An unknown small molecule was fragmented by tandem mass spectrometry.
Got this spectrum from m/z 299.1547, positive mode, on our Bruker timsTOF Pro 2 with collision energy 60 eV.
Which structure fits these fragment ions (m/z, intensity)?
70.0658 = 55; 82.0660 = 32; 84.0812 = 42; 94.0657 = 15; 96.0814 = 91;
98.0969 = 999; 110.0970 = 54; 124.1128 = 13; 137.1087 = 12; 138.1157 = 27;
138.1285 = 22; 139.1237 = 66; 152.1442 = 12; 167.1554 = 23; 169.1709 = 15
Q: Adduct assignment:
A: [M+H]+
Q: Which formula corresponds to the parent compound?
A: C13H22N4O2S
Q: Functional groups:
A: tertiary amine, sulfonamide, piperidine, piperazine, imidazole
Q: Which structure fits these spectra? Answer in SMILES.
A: CCC1CN2CCCCC2CN1S(=O)(=O)c1ncc[nH]1
Q: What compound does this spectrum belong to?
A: 2-({3-ethyl-octahydro-1H-pyrido[1,2-a]pyrazin-2-yl}sulfonyl)-1H-imidazole
